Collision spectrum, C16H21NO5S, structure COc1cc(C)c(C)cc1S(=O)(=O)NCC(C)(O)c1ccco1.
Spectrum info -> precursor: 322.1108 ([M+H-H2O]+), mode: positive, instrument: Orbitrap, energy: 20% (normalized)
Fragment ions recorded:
**TALL, over 30%** 123.0676
**MEDIUM, 5 to 30%** 217.0528 183.0473 122.0598
**SHORT, up to 5%** 199.0421 94.0649
